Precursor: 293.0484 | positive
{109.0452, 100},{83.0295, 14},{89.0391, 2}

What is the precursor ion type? [M+H]+. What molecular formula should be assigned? C10H8F4N4S. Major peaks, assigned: 109.0452 C7H6F+. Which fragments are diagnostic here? 109.0452 = fluorobenzyl. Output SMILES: Fc1cccc(CSc2nnnn2CC(F)(F)F)c1. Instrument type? Bruker timsTOF Pro 2. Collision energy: 20/40/60 eV combined. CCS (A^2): 153.3.
